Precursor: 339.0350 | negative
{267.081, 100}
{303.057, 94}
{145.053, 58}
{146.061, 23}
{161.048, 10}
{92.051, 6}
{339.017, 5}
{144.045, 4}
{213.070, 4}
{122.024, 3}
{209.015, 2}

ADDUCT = [M+Cl]-
CANDIDATE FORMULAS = C9H12N4O8 (+0.3 ppm), C12H14ClF5O (+0.9 ppm), C9H20O7S2 (+1.8 ppm), C12H17ClN2O3S (+2.5 ppm), C10H8N8O4 (-4.1 ppm); 38 CHNOPSFCl formulas within 5 ppm
FORMULA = C12H17ClN2O3S
SMILES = c1(S(=O)(=O)NC(C)C)ccc(NC(=O)C(C)Cl)cc1
INSTRUMENT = Orbitrap ID-X, MSn scans merged into one pseudo-MS2
COLLISION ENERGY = NCE 15/20/40/60 merged
